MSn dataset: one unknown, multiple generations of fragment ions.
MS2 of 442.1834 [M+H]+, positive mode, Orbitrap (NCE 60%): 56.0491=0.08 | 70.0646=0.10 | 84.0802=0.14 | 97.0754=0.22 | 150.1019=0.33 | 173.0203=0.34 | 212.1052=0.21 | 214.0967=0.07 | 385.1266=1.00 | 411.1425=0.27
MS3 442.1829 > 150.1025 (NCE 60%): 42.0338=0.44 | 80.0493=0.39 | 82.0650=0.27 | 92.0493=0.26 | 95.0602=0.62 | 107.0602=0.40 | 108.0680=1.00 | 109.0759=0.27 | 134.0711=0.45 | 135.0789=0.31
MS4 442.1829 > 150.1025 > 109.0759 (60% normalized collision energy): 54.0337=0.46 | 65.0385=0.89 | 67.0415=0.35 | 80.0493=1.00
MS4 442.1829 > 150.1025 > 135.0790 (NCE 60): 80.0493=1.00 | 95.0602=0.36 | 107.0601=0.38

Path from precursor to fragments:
C23H23F3N5O+ -(C15H11F3N2O)-> C8H12N3+ -(C2H3N)-> C6H9N2+
C23H23F3N5O+ -(C15H11F3N2O)-> C8H12N3+ -(CH3)-> C7H9N3+
1. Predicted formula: C23H22F3N5O
2. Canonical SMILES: CN1CCN(c2ccc(-c3cccc(NC(=O)c4ccc(C(F)(F)F)cc4)c3)nn2)CC1
